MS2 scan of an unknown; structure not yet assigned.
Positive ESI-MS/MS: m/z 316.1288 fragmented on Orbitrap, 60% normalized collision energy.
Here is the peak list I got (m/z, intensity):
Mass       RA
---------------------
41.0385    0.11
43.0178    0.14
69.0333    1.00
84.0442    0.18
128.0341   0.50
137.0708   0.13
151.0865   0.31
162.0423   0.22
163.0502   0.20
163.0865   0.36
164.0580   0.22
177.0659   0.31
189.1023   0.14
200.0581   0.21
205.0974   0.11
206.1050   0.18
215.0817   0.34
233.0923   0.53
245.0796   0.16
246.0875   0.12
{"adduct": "[M+H]+", "formula": "C16H17N3O4", "smiles": "COc1cc(NC(=O)c2cc(C)on2)ccc1N1CCCC1=O"}
